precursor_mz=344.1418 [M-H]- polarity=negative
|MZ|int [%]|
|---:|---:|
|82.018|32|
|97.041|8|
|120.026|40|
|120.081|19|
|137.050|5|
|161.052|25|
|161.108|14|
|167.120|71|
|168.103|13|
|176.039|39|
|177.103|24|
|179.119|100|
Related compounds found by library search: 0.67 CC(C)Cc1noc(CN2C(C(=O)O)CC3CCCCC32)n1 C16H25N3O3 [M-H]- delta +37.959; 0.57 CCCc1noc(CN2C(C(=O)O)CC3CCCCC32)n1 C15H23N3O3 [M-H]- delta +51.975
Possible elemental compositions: C18H20FN3O3 (+0.6 ppm), C15H27ClF3NS (-4.1 ppm), C10H25ClFN7OS (-6.7 ppm); 58 CHNOPSFCl formulas within 10 ppm
Formula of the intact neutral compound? C18H20FN3O3
Functional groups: carboxylic acid; tertiary amine; benzene ring; pyrrolidine; aryl fluoride
What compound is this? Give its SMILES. O=C(O)C1CC2CCCCC2N1Cc1nc(-c2ccc(F)cc2)no1
Instrument: Bruker timsTOF Pro 2
Collision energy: 40 eV
CCS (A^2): 190.1
